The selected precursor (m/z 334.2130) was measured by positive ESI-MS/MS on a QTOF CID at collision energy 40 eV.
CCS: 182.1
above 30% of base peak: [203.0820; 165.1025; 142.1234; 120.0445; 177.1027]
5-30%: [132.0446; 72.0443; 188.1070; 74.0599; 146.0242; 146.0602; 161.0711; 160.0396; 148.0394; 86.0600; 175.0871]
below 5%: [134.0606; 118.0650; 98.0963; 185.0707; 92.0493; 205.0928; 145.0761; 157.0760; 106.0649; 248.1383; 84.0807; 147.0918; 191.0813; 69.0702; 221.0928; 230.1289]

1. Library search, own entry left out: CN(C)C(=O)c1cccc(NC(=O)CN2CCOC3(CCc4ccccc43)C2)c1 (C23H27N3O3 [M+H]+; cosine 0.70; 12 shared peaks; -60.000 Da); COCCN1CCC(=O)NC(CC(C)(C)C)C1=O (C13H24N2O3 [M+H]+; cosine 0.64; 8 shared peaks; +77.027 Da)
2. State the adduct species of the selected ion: [M+H]+
3. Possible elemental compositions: C11H27N9OS (-0.6 ppm), C18H27N3O3 (+1.4 ppm), C16H29F2N3S (+2.1 ppm), C16H26F3N3O (+8.8 ppm); 17 CHNOPSFCl formulas within 10 ppm
4. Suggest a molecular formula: C18H27N3O3
5. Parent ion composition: C18H28N3O3+
6. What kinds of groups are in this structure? amide; tertiary amine; benzene ring; morpholine
7. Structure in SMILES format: CCC1(C)COCCN1CC(=O)Nc1cccc(C(=O)N(C)C)c1
8. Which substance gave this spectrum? 3-[2-(3-ethyl-3-methylmorpholin-4-yl)acetamido]-N,N-dimethylbenzamide
